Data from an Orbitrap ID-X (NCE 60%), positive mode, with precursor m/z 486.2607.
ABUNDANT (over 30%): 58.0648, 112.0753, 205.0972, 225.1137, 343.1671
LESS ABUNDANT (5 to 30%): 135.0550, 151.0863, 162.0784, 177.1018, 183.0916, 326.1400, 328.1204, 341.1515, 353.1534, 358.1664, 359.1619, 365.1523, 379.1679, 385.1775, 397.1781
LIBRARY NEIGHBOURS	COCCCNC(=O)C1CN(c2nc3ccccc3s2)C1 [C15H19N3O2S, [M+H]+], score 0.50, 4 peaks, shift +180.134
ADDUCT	[M+H]+
FORMULA	C27H31N7O2
PRECURSOR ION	C27H32N7O2+
SMILES	Cn1cc(-c2ccnc(Nc3cc(NC(=O)C=C)c(N(C)CCNC)cc3OC)n2)c2ccccc21
